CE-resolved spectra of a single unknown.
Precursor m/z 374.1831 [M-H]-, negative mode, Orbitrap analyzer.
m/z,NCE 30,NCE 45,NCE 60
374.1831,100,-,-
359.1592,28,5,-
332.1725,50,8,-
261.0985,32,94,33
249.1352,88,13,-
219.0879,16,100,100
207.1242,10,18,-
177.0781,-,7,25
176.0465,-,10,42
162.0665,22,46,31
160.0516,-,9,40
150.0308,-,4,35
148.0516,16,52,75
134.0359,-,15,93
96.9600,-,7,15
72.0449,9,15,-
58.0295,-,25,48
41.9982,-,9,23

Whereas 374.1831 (C18H24N5O4-) is the most intense fragment under gentle conditions, 219.0879 (C10H11N4O2-) prevails under harsh ones.
Main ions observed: 359.1592 C17H21N5O4-, 332.1725 C16H22N5O3-, 261.0985 C12H13N4O3-, 249.1352 C12H17N4O2-, 219.0879 C10H11N4O2-, 207.1242 C10H15N4O-, 176.0465 C8H6N3O2-, 162.0665 C8H8N3O-. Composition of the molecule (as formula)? C18H25N5O4. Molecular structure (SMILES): COc1ccc(NC(=O)C2CCNC(=O)C2)c(N2CCN(C(C)=O)CC2)n1.
